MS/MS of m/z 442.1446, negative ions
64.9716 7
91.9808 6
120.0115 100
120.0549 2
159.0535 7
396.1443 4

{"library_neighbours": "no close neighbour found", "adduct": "[M+HCOO]-", "formula": "C21H23N3O3S", "fragments": "120.0115 C3H6NO2S-, 91.9808 CH2NO2S-, 64.9716 HO2S-", "smiles": "O=C(NCCN1CCCS1(=O)=O)c1cn(Cc2ccccc2)c2ccccc12", "instrument": "Bruker timsTOF Pro 2", "collision_energy": "40 eV", "ccs": "204.8"}
